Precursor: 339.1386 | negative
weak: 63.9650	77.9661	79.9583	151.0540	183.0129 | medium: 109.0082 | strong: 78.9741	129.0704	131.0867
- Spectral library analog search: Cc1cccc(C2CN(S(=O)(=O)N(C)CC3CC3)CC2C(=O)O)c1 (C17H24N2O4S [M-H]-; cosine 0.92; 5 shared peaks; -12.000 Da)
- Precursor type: [M-H]-
- Possible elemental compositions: C16H24N2O4S (+0.6 ppm), C15H22FN4O2P (-1.7 ppm), C18H25ClO4 (+5.1 ppm), C9H21FN8O3S (+5.1 ppm), C20H16N6 (+6.6 ppm); 57 CHNOPSFCl formulas within 10 ppm
- MolecularFormula: C16H24N2O4S
- Molecule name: rac-(3R,4S)-1-[methyl(propan-2-yl)sulfamoyl]-4-(4-methylphenyl)pyrrolidine-3-carboxylic acid
- Suggested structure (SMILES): Cc1ccc(C2CN(S(=O)(=O)N(C)C(C)C)CC2C(=O)O)cc1
- MS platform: Bruker timsTOF Pro 2
- Collision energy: 60 eV
- CCS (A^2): 182.6
